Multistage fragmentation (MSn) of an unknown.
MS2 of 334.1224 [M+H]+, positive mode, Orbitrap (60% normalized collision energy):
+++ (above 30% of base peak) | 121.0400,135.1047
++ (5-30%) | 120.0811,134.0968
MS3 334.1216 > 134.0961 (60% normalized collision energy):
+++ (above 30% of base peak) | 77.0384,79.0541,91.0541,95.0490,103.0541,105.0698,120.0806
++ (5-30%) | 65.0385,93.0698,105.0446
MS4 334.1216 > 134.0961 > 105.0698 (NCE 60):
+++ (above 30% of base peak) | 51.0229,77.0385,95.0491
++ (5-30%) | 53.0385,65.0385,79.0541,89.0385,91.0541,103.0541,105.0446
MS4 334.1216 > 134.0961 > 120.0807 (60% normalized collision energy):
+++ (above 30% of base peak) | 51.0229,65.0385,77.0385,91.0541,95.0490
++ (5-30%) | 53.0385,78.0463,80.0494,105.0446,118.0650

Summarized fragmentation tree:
C16H20N3O3S+ -(C7H8N2O3S)-> C9H12N+ -(CH3N)-> C8H9+
C16H20N3O3S+ -(C7H8N2O3S)-> C9H12N+ -(CH2)-> C8H10N+
Suggest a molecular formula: C16H19N3O3S
Structure, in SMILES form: Cc1ccc(C)c(N(CC(=O)Nc2cccnc2)S(C)(=O)=O)c1
